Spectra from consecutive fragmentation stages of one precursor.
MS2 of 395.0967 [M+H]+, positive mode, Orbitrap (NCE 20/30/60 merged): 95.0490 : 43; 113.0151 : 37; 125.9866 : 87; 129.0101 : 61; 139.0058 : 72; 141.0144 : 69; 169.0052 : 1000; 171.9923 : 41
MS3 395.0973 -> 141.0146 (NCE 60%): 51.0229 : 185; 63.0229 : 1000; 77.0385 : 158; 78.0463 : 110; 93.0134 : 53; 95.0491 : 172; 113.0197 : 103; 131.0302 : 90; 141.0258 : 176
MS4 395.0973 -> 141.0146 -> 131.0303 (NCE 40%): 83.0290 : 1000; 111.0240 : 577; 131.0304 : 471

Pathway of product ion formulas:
C19H18ClF2N2O3+ -(C12H15ClN2O2)-> C7H3F2O+
FORMULA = C19H17ClF2N2O3
NAME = 1-(5-chloro-2-methoxybenzoyl)-4-(2,4-difluorobenzoyl)piperazine
SMILES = COc1ccc(Cl)cc1C(=O)N1CCN(C(=O)c2ccc(F)cc2F)CC1
